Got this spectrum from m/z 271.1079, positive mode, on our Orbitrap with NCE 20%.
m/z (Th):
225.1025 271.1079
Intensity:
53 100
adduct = [M+H]+
neutral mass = 270.1004
formula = C15H14N2O3
precursor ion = C15H15N2O3+
fragments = 225.1025 C14H13N2O+
smiles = O=C(NC(Cc1ccccc1)C(=O)O)c1cccnc1
